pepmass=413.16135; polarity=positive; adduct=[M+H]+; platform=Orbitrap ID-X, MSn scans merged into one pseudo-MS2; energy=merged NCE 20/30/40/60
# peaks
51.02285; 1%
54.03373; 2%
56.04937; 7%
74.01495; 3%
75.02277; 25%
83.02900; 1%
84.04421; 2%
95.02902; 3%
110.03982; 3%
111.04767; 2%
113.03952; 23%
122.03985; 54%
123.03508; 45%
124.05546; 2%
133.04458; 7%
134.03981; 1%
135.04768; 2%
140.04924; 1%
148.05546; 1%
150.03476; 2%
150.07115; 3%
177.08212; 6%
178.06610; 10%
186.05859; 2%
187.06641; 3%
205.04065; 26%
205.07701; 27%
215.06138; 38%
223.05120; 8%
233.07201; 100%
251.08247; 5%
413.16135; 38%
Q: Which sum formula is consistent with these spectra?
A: C21H21FN4O4
Q: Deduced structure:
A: O=C(c1nn(-c2ccc(F)cc2)cc1OCC)N1CCN(C(=O)c2ccco2)CC1
